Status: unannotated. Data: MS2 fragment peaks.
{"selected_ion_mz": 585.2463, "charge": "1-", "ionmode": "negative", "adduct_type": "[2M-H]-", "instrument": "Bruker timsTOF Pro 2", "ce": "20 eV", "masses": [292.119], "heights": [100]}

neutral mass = 293.1263
formula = C15H19NO5
groups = carboxylic acid, amide, alcohol, benzene ring
smiles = Cc1c(C(=O)O)cccc1C(=O)NCC1(CO)CCOC1
name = 3-({[3-(hydroxymethyl)oxolan-3-yl]methyl}carbamoyl)-2-methylbenzoic acid
